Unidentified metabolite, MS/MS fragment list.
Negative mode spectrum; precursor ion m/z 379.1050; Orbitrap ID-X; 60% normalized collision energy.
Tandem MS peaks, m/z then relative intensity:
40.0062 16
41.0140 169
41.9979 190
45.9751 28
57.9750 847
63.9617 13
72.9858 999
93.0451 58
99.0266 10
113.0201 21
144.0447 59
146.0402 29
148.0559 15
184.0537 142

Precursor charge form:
[M-H]-
Formula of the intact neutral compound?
C17H18F2N4O2S
Which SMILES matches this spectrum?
c1(F)cccc(F)c1C1CC1NC(=O)Nc1nnc(C2CCOCC2)s1
